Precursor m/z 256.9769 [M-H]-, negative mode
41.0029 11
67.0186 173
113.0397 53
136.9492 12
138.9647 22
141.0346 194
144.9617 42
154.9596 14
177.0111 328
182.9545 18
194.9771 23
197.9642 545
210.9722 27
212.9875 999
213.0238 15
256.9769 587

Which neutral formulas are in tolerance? C8H4FN2O5P (0.0 ppm), C5H9Cl2N4O2P (+0.6 ppm), C6H7FO8S (-1.5 ppm), C10H8ClO4P (-2.7 ppm), C11H8Cl2O3 (-3.4 ppm); 15 CHNOPSFCl formulas within 5 ppm
Which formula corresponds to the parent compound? C11H8Cl2O3
Peak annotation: 212.9875 C10H7Cl2O-, 197.9642 C9H4Cl2O-, 177.0111 C10H6ClO-, 144.9617 C6H3Cl2-, 141.0346 C10H5O-, 67.0186 C4H3O-
Report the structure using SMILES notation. O=C(O)C1CC1C(=O)c1ccc(Cl)c(Cl)c1
Instrument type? Orbitrap ID-X, MSn scans merged into one pseudo-MS2
Collision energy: merged NCE 20/30/40/60
